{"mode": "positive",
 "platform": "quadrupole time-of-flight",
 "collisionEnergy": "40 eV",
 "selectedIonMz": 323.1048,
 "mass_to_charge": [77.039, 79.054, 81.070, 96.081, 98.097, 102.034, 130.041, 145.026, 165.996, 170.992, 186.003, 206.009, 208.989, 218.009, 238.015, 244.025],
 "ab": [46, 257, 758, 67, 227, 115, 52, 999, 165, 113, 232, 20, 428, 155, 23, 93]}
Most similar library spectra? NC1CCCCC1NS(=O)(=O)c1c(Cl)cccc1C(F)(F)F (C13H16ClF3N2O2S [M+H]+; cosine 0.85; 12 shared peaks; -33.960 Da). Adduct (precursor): [M+H]+. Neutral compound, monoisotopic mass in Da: 322.0963. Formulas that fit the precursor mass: C12H20Cl2N4O2 (+3.7 ppm), C13H17F3N2O2S (+3.9 ppm), C9H16FN6O4P (+6.4 ppm), C7H18Cl2F2N8 (-7.5 ppm), C13H15ClN6O2 (+9.4 ppm); 70 CHNOPSFCl formulas within 10 ppm. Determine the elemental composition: C13H17F3N2O2S. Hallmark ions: 77.039 = phenyl. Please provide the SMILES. NCC1CCCC1NS(=O)(=O)c1ccccc1C(F)(F)F. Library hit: N-[2-(aminomethyl)cyclopentyl]-2-(trifluoromethyl)benzene-1-sulfonamide.
